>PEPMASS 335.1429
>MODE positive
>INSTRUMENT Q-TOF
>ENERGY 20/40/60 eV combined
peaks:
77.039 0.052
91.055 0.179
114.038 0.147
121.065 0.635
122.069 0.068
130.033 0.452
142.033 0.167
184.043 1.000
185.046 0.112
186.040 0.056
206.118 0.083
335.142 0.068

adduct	[M+H]+
formula	C17H22N2O3S
smiles	COc1cccc(CN(C)C(=O)CCn2c(C)c(C)sc2=O)c1
